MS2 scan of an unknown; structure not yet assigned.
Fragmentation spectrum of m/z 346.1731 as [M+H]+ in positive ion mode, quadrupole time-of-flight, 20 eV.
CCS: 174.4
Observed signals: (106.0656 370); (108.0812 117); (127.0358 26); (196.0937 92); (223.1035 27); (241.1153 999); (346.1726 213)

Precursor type [M+H]+; M(neutral) = 346.1731 - 1.0073 = 345.1658 Da.
Got 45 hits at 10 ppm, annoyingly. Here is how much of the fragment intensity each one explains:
C14H27N5OS2 +0.4 ppm, 100%
C14H19N9O2 -1.0 ppm, 100%
C19H21F2N3O +1.6 ppm, 100%
C13H23N5O6 +2.9 ppm, 100%
C12H18F3N9 +6.1 ppm, 100%
Equally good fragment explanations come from C19H21F2N3O and C14H19N9O2. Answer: C19H21F2N3O, with +1.6 ppm error and RDBE 10.
Reading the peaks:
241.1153 C12H15F2N2O+, loss of C7H7N
196.0937 C11H12F2N+, loss of C8H10N2O
108.0812 C7H10N+, loss of C12H12F2N2O
106.0656 C7H8N+, loss of C12H14F2N2O
The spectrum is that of 1-[(2,4-difluorophenyl)methyl]-3-{[1-(pyridin-3-yl)ethyl]amino}piperidin-2-one, C19H21F2N3O, SMILES CC(NC1CCCN(Cc2ccc(F)cc2F)C1=O)c1cccnc1.
